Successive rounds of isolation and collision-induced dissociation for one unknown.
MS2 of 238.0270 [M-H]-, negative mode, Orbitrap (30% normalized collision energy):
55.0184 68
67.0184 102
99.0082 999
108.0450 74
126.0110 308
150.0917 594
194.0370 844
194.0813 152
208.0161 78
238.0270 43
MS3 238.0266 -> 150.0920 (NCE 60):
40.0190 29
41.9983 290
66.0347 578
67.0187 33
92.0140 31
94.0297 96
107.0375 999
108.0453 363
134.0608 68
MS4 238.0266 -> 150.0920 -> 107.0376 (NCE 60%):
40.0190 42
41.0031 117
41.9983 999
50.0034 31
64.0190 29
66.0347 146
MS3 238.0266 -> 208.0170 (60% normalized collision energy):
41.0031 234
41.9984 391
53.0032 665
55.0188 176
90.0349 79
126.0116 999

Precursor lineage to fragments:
C11H9ClNO3- -(CH2O)-> C10H7ClNO2-
Formula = C11H10ClNO3
Smiles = c1ccc(Cl)cc1N1CC(C(=O)O)CC1=O
